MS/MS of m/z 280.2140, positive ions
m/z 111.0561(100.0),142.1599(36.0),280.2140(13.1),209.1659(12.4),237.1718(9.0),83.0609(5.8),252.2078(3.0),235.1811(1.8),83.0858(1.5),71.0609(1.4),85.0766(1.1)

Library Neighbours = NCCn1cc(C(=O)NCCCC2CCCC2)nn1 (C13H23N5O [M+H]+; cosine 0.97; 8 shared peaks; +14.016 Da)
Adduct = [M+H]+
Candidate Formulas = C11H26FN5O2 (-1.2 ppm), C14H25N5O (+2.9 ppm), C13H30ClN3O (-3.6 ppm), C13H29NO5 (+7.7 ppm); 6 CHNOPSFCl formulas within 10 ppm
Formula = C14H25N5O
Rdbe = 5
Smiles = NCCn1cc(C(=O)NCCCC2CCCCC2)nn1
Instrument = Bruker timsTOF Pro 2
Collision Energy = 20 eV
Ccs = 179.1
